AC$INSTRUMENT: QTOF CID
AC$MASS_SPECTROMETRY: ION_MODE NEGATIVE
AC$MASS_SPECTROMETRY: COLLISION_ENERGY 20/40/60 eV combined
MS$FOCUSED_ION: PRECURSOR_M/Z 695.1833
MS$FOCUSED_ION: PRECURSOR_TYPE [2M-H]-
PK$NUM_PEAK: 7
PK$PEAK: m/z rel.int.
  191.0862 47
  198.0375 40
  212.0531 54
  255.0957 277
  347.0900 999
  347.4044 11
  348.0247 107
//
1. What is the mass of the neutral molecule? 348.0955
2. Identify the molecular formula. C14H18F2N2O4S
3. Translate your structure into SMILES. CCS(=O)(=O)N1CCN(C(=O)c2cc(F)cc(F)c2O)C(C)C1
